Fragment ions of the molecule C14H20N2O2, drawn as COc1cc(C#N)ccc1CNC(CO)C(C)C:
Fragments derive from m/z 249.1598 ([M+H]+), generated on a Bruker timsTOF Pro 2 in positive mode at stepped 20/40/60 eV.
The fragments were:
249.161;13 | 146.061;100 | 144.056;2 | 118.066;4 | 116.050;84 | 91.055;2 | 90.034;3 | 89.039;55
Collision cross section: 162.6
